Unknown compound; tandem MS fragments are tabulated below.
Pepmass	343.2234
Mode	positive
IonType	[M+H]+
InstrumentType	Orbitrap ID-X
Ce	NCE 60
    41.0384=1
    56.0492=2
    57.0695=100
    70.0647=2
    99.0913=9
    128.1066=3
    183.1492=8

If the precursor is [M+H]+, then M = 343.2234 - 1.0073 = 342.2161 Da.
13 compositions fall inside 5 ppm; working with C18H26N6O (-2.0 ppm; RDBE 9).
Proposed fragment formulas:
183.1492 C10H19N2O+, loss of C8H8N4
128.1066 C7H14NO+, loss of C11H13N5
99.0913 C5H11N2+, loss of C13H16N4O
57.0695 C4H9+, loss of C14H18N6O; butyl cation
For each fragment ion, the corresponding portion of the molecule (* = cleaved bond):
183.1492 *CN1CCN(C(=O)C(C)(C)C)CC1
99.0913 *CN1CCN(*)CC1
57.0695 *C(C)(C)C
Hence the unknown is Cc1ccc(-n2nnnc2CN2CCN(C(=O)C(C)(C)C)CC2)cc1, corresponding to C18H26N6O.
